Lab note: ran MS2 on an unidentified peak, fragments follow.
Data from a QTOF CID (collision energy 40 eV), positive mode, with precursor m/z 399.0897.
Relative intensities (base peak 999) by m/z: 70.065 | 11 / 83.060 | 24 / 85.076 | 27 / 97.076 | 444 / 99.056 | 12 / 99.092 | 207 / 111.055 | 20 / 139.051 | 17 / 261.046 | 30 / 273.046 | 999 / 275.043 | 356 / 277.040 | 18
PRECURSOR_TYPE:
[M+H]+
Formula:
C16H19ClN4O4S
Please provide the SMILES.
Clc1ccccc1S(=O)(=O)N1CCN(CC(=O)Nc2cc(C)on2)CC1
